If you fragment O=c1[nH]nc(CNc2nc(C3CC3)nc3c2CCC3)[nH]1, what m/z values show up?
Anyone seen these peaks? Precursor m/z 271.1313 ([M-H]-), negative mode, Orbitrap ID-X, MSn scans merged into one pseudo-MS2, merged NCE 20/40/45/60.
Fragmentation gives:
{"mz_array": [41.014, 66.035, 107.061, 116.026, 132.057, 172.088, 174.104, 271.131],
 "intensity_array": [2, 23, 9, 5, 6, 17, 100, 42],
 "annotation": ["", "", "", "", "C7H6N3-", "C10H10N3-", "C10H12N3-", "C13H15N6O-"]}
